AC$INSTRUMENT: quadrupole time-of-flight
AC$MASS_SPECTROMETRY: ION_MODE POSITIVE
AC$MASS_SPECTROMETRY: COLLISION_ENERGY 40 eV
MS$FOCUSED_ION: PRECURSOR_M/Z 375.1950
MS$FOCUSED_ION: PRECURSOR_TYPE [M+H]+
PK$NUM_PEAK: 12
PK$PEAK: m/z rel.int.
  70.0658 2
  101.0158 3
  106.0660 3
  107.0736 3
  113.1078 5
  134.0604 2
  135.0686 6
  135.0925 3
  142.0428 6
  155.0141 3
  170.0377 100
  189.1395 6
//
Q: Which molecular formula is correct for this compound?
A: C20H27ClN4O
Q: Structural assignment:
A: COc1ncc(C(C)NC2CCN(CCc3ccncc3)CC2)cc1Cl
